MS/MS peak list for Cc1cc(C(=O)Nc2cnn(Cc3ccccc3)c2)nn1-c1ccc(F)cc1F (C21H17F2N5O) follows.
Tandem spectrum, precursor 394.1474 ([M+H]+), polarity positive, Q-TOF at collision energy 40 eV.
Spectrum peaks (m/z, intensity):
# HIGH (30-100%)
221.0529 [C11H7F2N2O+]	91.0548
# MID (5-30%)
178.0342 [C9H4F2N2+]
# LOW (0-5%)
239.0632
